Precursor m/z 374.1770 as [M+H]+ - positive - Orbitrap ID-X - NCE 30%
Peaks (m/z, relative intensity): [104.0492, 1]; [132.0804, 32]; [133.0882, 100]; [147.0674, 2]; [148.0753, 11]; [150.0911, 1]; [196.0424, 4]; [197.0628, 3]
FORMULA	C21H27NO3S
SMILES	C1CCc2ccccc2N1S(=O)(=O)c1cc(C(C)C)c(C)cc1OCC
